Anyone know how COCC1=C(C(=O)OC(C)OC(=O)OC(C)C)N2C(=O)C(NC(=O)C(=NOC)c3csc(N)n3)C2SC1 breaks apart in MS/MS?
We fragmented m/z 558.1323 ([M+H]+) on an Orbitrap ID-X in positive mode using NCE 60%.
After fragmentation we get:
idx peak_mz intensity
1 125.0040 1000
2 126.0118 602
3 166.0307 225
4 156.0110 183
5 127.0196 174
6 140.9990 168
7 45.0333 126
8 112.0213 117
